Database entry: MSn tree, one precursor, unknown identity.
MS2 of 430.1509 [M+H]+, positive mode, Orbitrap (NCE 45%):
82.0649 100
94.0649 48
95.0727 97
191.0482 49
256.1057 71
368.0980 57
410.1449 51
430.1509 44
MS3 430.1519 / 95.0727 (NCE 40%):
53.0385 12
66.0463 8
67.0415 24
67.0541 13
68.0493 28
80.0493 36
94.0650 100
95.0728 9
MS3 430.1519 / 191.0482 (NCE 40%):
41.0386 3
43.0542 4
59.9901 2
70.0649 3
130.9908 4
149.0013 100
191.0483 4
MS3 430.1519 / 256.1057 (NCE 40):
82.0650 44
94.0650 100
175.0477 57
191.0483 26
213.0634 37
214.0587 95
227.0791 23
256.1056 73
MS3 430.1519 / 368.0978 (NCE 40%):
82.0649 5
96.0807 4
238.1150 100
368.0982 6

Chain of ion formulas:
C18H23F3N5O2S+, minus C6H10N2O2S gives C12H13F3N3+
{"formula": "C18H22F3N5O2S", "smiles": "CC(C)n1cnc(S(=O)(=O)N2CCC3CN(c4ccc(C(F)(F)F)cn4)CC32)c1"}
